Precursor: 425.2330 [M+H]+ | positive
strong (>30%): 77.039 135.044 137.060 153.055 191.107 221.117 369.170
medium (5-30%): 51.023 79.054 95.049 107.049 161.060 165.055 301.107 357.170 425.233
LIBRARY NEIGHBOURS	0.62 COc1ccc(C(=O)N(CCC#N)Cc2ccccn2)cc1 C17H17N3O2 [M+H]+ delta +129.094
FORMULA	C26H32O5
NEUTRAL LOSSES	C4H8 (butene) to 369.170
CLASS	Phenylpropanoids and polyketides > Isoflavonoids > O-methylated isoflavonoids
NP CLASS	Shikimates and Phenylpropanoids / Isoflavonoids
SMILES	COc1c(CC=C(C)C)c(O)cc2c1CC(c1ccc(O)c(CC=C(C)C)c1O)CO2
NAME	Licoricidin
REPORTED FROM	Glycyrrhiza uralensis, Glycyrrhiza glabra, Glycyrrhiza aspera
INSTRUMENT	Orbitrap ID-X, MSn scans merged into one pseudo-MS2
COLLISION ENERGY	stepped or merged NCE 15/20/40/60
